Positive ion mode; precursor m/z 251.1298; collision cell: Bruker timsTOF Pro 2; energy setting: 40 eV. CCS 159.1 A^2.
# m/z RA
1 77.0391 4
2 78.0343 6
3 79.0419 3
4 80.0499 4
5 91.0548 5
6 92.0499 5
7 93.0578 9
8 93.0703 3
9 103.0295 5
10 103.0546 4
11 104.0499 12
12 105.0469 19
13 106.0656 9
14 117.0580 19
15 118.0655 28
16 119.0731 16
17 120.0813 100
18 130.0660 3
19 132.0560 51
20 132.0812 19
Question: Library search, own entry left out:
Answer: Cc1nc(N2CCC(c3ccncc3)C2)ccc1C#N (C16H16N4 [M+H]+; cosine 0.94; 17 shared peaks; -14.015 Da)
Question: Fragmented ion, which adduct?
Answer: [M+H]+
Question: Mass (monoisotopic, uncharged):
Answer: 250.1218
Question: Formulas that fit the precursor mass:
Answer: C12H23FS2 (0.0 ppm), C15H14N4 (+2.7 ppm), C9H16F2N4O2 (-6.4 ppm), C11H20ClFN2O (-9.2 ppm); 13 CHNOPSFCl formulas within 10 ppm
Question: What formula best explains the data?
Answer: C15H14N4
Question: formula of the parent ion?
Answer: C15H15N4+
Question: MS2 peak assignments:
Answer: 132.0812 C9H10N+; 132.0560 C7H6N3+; 120.0813 C8H10N+; 118.0655 C8H8N+; 105.0469 C6H5N2+
Question: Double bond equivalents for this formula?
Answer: 11
Question: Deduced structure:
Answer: N#Cc1cccnc1N1CCC(c2ccncc2)C1
Question: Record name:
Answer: 2-[3-(pyridin-4-yl)pyrrolidin-1-yl]pyridine-3-carbonitrile
